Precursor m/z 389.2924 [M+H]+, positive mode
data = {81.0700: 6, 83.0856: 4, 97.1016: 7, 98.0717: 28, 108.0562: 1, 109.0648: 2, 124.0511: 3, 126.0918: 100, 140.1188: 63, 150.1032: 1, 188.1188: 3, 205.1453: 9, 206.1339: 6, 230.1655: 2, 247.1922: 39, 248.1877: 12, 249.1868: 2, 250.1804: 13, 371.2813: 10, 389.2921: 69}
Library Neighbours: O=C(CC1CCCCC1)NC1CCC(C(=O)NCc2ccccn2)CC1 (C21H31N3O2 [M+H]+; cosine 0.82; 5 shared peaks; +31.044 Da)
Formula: C22H36N4O2
Fragments: 371.2813 C22H35N4O+; 250.1804 C15H24NO2+; 248.1877 C15H24N2O+; 247.1922 C14H23N4+; 205.1453 C11H17N4+; 140.1188 C7H14N3+; 126.0918 C7H12NO+; 98.0717 C4H8N3+
Neutral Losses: H2O (water) to 371.2813
Smiles: Cc1cc(NC(=O)C2CCC(NC(=O)CC3CCCCC3)CC2)nn1C(C)C
Instrument: Bruker timsTOF Pro 2
Collision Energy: stepped 20/40/60 eV
Ccs: 204.5
